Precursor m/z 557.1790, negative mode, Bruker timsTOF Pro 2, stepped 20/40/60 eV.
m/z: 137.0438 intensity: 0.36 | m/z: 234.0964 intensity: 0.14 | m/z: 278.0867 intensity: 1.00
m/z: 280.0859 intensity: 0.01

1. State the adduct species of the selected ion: [2M-H]-
2. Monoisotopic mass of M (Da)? 279.0929
3. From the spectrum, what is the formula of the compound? C14H17NO3S
4. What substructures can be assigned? carboxylic acid; amide; pyrrolidine; thiophene
5. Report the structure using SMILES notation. c12sc(C(=O)N3CCC(C(=O)O)C3)cc1CCCC2
